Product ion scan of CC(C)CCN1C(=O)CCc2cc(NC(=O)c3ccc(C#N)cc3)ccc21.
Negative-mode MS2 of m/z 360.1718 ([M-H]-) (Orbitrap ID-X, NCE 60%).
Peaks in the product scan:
41.9980 | 6 = CNO-; 102.0343 | 100 = C7H4N-; 144.0448 | 2 = C9H6NO-; 146.0240 | 4; 186.0425 | 3 = C10H6N2O2-; 187.0504 | 13 = C10H7N2O2-; 229.1336 | 3 = C14H17N2O-; 257.1286 | 5 = C15H17N2O2-; 260.0820 | 12 = C16H10N3O-; 261.0897 | 17; 289.0847 | 9 = C17H11N3O2-
